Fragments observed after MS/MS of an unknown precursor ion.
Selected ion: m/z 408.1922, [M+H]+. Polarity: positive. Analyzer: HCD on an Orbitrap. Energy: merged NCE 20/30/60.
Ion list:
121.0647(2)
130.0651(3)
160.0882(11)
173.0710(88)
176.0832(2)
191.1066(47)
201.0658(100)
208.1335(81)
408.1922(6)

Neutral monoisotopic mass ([M+H]+): 408.1922 - 1.0073 = 407.1849 Da
Mass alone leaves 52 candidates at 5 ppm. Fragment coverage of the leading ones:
C16H25N9O2S -0.7 ppm, 100%
C23H25N3O4 +1.0 ppm, 100%
C20H26FN3O5 -1.8 ppm, 100%
C18H26ClN7O2 +3.1 ppm, 100%
Fragment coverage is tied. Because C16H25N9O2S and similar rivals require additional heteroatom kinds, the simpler C23H25N3O4 is chosen (+1.0 ppm; RDBE 13).
Product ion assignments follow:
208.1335 C12H18NO2+, loss of C11H8N2O2
201.0658 C11H9N2O2+, loss of C12H17NO2
191.1066 C12H15O2+, loss of C11H11N3O2
173.0710 C10H9N2O+, loss of C13H17NO3
160.0882 C11H12O+, loss of C12H14N3O3
130.0651 C9H8N+, loss of C14H18N2O4
Substructures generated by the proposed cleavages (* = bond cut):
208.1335 *N1CCCC1c1ccc(OC)c(OC)c1
201.0658 *C(=O)CCc1nc(=O)c2ccccc2[nH]1
191.1066 *CCCC(*)c1ccc(OC)c(OC)c1
173.0710 *CCc1nc(=O)c2ccccc2[nH]1
Candidate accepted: O=C(CCc1nc(=O)c2ccccc2[nH]1)N1CCCC1c1ccc(OC)c(OC)c1, C23H25N3O4.
